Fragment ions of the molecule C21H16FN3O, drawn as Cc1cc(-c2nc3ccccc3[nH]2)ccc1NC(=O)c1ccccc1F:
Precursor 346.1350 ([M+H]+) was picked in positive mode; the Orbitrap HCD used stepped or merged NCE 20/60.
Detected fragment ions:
Strong, 30-100% at m/z 346.134 [C21H17FN3O+] / 225.102.
Medium, 5-30% at m/z 223.110 / 123.024 [C7H4FO+] / 92.049 [C6H6N+] / 197.107.
Weak, 0-5% at m/z 222.103 [C14H12N3+] / 207.092 [C14H11N2+].
